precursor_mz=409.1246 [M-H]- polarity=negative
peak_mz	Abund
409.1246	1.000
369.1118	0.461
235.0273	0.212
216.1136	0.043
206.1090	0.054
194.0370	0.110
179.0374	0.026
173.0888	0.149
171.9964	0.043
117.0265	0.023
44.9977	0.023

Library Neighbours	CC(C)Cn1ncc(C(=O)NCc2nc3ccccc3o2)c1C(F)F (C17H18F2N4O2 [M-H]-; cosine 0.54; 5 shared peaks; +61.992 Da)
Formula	C19H21ClF2N4O2
Fragments	369.1118 C19H18ClN4O2-; 235.0273 C11H8ClN2O2-; 206.1090 C11H13FN3-; 194.0370 C8H5FN3O2-; 173.0888 C8H11F2N2-
Smiles	CC(C)Cn1ncc(C(=O)NC2CCN(c3ccc(Cl)cc3)C2=O)c1C(F)F
Instrument	Orbitrap ID-X
Collision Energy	20% (normalized)
